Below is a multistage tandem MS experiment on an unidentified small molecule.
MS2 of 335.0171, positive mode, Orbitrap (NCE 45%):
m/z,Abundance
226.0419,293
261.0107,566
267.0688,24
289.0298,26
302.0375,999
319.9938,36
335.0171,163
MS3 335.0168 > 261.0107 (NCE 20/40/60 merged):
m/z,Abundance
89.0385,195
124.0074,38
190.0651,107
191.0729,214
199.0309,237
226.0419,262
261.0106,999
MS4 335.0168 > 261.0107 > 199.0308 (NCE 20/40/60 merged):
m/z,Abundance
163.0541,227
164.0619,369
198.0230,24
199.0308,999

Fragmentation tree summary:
C16H13Cl2N2S+ -(C2H4NS)-> C14H9Cl2N+
adduct: [M+H]+
formula: C16H12Cl2N2S
smiles: Clc1ccc2c(c1)C(c1ccccc1Cl)=NCC(=S)N2C
